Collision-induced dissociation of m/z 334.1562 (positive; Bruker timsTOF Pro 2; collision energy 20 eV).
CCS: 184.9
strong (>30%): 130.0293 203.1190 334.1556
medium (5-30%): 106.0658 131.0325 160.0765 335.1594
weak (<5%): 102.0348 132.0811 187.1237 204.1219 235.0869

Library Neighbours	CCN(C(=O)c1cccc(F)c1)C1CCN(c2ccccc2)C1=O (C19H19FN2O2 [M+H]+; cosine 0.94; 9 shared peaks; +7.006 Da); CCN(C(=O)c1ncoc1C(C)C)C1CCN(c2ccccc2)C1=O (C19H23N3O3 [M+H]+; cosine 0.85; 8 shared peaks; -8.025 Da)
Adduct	[M+H]+
Formula	C20H19N3O2
Precursor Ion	C20H20N3O2+
Smiles	CCN(C(=O)c1ccc(C#N)cc1)C1CCN(c2ccccc2)C1=O
